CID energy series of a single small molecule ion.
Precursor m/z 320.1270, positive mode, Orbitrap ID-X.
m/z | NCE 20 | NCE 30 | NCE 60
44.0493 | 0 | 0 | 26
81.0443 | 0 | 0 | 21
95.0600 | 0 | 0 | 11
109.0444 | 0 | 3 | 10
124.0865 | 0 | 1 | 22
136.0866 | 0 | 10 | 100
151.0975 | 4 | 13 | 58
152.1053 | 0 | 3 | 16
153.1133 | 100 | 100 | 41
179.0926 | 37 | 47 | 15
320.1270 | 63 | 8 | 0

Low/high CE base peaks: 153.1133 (C7H13N4+) / 136.0866 (C7H10N3+).
How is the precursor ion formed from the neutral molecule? [M+H]+. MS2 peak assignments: 179.0926 C8H11N4O+; 153.1133 C7H13N4+; 152.1053 C7H12N4+; 151.0975 C7H11N4+; 136.0866 C7H10N3+; 124.0865 C6H10N3+; 95.0600 C5H7N2+; 81.0443 C4H5N2+. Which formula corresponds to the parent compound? C15H18ClN5O. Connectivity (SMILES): N(Cc1ccnc(N(C)C)n1)C(=O)Nc1ccc(C)c(Cl)c1.
